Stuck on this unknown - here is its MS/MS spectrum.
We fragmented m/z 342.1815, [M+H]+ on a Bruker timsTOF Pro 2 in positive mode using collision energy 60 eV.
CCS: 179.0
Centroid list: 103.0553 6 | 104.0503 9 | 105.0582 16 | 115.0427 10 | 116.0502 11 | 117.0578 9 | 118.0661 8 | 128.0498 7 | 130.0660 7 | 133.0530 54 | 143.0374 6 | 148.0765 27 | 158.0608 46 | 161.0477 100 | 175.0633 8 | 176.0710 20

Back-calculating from [M+H]+, 342.1815 - 1.0073 yields a neutral mass of 341.1742 Da.
Accurate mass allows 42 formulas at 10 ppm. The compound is C19H23N3O3 (+0.8 ppm, 10 rings plus double bonds).
Diagnostic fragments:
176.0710 C10H10NO2+, loss of C9H14N2O
158.0608 C10H8NO+, loss of C9H16N2O2
148.0765 C9H10NO+, loss of C10H14N2O2
133.0530 C8H7NO+, loss of C11H17N2O2
117.0578 C8H7N+, loss of C11H17N2O3
105.0582 C7H7N+, loss of C12H17N2O3
104.0503 C7H6N+, loss of C12H18N2O3
The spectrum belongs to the C19H23N3O3 compound COc1cccc2c1N(C(=O)c1ccc(=O)n(C)n1)C(C)(C)CC2C.
